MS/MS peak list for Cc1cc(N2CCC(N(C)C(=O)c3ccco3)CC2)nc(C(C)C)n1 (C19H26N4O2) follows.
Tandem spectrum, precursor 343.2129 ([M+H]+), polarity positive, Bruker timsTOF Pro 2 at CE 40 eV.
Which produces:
strong (>30%): 164.1188 [C9H14N3+] 218.1655 [C13H20N3+]
medium (5-30%): 95.0133 [C5H3O2+] 190.1342 [C11H16N3+] 343.2135 [C19H27N4O2+]
weak (<5%): 135.0921 [C8H11N2+] 136.0761 [C8H10NO+] 164.0712 [C9H10NO2+] 192.1027 [C11H14NO2+]
CCS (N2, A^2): 190.6
